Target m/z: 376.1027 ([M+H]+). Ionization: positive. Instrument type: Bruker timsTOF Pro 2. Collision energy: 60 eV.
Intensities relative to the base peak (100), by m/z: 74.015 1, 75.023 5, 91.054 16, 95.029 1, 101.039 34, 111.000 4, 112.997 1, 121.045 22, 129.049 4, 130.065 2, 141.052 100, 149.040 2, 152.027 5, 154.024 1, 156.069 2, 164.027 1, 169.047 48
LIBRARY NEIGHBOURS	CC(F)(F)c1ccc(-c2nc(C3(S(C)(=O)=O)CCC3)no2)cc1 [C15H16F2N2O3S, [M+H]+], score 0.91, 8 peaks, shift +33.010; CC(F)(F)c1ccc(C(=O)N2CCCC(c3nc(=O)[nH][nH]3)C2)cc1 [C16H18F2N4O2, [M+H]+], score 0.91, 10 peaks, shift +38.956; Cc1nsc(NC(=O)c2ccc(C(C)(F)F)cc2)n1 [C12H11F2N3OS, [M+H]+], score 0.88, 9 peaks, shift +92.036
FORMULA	C19H16ClF2N3O
FRAGMENTS	169.047 C9H7F2O+, 141.052 C8H7F2+, 121.045 C8H6F+, 111.000 C6H4Cl+, 101.039 C8H5+, 75.023 C6H3+
NAME	N-[1-(4-chlorophenyl)-5-methyl-1H-pyrazol-4-yl]-4-(1,1-difluoroethyl)benzamide
SMILES	Cc1c(NC(=O)c2ccc(C(C)(F)F)cc2)cnn1-c1ccc(Cl)cc1
